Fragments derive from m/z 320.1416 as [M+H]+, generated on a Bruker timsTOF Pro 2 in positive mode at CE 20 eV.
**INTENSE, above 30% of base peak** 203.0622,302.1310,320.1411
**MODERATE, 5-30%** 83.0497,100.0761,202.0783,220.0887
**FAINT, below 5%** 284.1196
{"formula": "C16H18FN3O3", "smiles": "Cn1nc(C(=O)NC2CCOCC2O)cc1-c1ccc(F)cc1"}
